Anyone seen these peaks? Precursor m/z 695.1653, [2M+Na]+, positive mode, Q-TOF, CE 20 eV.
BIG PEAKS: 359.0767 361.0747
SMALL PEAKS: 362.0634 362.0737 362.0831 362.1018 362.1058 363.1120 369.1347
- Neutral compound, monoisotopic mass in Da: 336.0877
- Determine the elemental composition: C16H17ClN2O4
- What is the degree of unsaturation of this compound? 9
